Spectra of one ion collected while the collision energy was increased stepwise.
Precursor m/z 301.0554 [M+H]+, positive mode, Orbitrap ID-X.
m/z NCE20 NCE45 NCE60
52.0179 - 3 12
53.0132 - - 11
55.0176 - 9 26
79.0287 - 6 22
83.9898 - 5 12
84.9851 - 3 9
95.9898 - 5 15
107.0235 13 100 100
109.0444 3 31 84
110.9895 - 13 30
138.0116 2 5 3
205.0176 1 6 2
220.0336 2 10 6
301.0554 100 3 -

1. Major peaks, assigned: 109.0444 C7H6F+
2. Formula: C14H9FN4OS
3. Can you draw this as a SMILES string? Fc1ccc(Cc2nnc3sc(-c4ccco4)nn23)cc1
4. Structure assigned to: 3-[(4-fluorophenyl)methyl]-6-(furan-2-yl)-[1,2,4]triazolo[3,4-b][1,3,4]thiadiazole
